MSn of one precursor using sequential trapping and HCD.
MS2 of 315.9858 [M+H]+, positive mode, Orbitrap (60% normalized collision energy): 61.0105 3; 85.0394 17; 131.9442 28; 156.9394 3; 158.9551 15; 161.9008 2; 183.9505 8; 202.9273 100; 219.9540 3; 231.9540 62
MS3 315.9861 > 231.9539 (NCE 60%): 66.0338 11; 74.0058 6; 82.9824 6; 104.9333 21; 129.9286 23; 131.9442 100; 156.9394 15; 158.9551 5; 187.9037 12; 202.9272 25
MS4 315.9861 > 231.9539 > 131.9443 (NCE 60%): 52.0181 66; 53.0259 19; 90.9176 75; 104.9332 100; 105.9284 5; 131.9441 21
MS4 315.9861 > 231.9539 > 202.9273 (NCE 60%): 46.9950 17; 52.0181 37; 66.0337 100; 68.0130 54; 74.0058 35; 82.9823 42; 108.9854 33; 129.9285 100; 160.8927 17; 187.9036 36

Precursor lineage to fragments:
C9H11BrN5OS+ -(C3H4N2O)-> C6H7BrN3S+ -(CH3N)-> C5H4BrN2S+
Give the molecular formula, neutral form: C9H10BrN5OS. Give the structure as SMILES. CSc1ncc(Br)c(NCc2nnc(C)o2)n1.
